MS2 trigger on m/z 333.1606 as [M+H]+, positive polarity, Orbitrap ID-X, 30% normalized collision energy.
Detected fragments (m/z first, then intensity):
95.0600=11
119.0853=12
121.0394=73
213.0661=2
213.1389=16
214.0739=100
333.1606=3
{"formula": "C21H20N2O2", "name": "Ly93", "smiles": "CCc1ccccc1COc1ccccc1C(=O)Nc1cccnc1"}
